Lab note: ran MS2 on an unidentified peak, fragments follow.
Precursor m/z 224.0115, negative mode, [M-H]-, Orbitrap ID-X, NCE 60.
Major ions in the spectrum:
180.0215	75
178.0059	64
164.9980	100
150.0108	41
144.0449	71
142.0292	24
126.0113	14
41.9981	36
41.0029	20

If [M-H]- is correct, the neutral compound is 224.0115 + 1.0073 = 225.0188 Da.
Formula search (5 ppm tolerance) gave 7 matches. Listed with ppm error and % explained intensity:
C8H4FN3O4 +0.9 ppm, 13%
C9H8NO4P -1.4 ppm, 100%
C5H9Cl2N5O +1.6 ppm, 13%
C10H8ClNO3 -2.2 ppm, 100%
C5H5F2N3O5 -4.2 ppm, 47%
Fragment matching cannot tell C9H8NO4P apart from C10H8ClNO3; the correct formula is C10H8ClNO3 (-2.2 ppm, RDBE 7).
Subformula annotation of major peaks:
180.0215 C9H7ClNO-, loss of carbon dioxide (CO2)
178.0059 C9H5ClNO-, loss of formic acid (or H2O + CO) (CH2O2)
164.9980 C8H4ClNO-, loss of C2H3O2
150.0108 C8H5ClN-, loss of C2H2O3
144.0449 C9H6NO-, loss of CHClO2
142.0292 C9H4NO-, loss of CH3ClO2
41.9981 CNO-, loss of C9H7ClO2; cyanate
Product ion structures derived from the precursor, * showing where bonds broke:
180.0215 *CC1C(=O)Nc2ccc(Cl)cc21
178.0059 *CC1C(=O)Nc2ccc(Cl)cc21
164.9980 *C1C(=O)Nc2ccc(Cl)cc21
144.0449 *CC1C(=O)Nc2ccc(*)cc21
These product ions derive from O=C(O)CC1C(=O)Nc2ccc(Cl)cc21, molecular formula C10H8ClNO3.
